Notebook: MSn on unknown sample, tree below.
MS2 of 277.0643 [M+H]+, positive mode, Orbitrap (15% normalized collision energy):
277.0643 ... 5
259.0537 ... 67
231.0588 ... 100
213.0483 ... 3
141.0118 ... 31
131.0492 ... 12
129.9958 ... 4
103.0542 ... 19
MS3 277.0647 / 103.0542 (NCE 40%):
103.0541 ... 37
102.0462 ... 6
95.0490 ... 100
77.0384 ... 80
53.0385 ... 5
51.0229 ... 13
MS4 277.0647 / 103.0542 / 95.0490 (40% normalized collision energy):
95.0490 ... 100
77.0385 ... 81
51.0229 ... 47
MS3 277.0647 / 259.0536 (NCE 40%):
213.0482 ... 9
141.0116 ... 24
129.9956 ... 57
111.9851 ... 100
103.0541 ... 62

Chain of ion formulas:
C13H13N2O3S+, minus C5H6N2O3S gives C8H7+
C13H13N2O3S+, minus H2O gives C13H11N2O2S+
Formula: C13H12N2O3S
Smiles: s1cnc(C(=O)NCC(C(=O)O)c2ccccc2)c1
